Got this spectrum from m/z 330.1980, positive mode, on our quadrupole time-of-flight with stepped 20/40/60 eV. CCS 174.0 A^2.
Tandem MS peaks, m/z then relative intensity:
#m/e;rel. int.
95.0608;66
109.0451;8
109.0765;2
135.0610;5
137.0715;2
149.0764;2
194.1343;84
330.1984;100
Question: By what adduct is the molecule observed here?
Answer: [M+H]+
Question: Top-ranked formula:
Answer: C19H24FN3O
Question: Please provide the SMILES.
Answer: Cn1cc(CCC(=O)N2CCC(Cc3cccc(F)c3)CC2)cn1
